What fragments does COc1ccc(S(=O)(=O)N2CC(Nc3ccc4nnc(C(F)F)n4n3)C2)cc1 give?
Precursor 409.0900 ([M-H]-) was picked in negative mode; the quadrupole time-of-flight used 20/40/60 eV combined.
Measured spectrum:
88.020 6
91.031 12
107.038 6
115.030 12
116.025 11
118.042 7
142.041 77
171.012 11 C7H7O3S-
186.023 8
190.054 44
210.060 100 C8H6F2N5-
222.060 11 C9H6F2N5-
409.092 30 C16H15F2N6O3S-
